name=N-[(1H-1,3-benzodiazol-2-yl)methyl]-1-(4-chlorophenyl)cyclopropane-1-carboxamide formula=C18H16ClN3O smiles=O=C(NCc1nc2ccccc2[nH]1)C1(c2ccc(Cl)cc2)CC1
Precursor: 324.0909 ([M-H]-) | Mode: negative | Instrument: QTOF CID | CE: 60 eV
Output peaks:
146.072   12%
130.054   7%
117.046   100%
